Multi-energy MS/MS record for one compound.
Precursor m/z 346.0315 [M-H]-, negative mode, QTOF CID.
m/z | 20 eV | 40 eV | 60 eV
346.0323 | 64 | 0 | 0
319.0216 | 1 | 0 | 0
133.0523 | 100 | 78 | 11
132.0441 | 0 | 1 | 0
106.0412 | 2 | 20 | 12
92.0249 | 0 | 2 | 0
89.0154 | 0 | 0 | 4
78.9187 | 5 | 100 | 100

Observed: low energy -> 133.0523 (C6H5N4-) base peak; high energy -> 78.9187 (Br-) base peak.
formula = C14H14BrN5O
smiles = c12ccc(NCc3cc(Br)ccc3OC)nn1c(C)nn2
